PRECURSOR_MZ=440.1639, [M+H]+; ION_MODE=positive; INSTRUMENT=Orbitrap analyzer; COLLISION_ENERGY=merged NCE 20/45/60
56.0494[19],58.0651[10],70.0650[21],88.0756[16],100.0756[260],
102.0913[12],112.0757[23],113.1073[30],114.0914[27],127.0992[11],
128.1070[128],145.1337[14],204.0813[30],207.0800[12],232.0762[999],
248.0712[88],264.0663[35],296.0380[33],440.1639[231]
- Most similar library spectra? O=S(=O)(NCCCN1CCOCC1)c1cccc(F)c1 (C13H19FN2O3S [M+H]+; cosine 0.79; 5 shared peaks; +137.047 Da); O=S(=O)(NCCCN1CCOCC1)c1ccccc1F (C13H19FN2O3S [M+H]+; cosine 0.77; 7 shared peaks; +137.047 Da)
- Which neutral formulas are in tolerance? C23H25N3O4S (+0.1 ppm), C12H30N3O12P (-0.2 ppm), C11H25F3N7O6P (+2.3 ppm), C16H29ClF3NO7 (-4.2 ppm); 98 CHNOPSFCl formulas within 5 ppm
- Molecular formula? C23H25N3O4S
- Major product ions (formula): 296.0380 C16H10NO3S+; 232.0762 C16H10NO+; 204.0813 C15H10N+; 128.1070 C7H14NO+; 113.1073 C6H13N2+; 100.0756 C5H10NO+
- How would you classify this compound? Isoquinolines and derivatives / Isoquinolones and derivatives
- Which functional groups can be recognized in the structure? tertiary amine, sulfonamide, benzene ring, pyridine, morpholine
- 2D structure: O=S(=O)(NCCCN1CCOCC1)c1ccc2c(c1)Cc1c-2[nH]c(=O)c2ccccc12
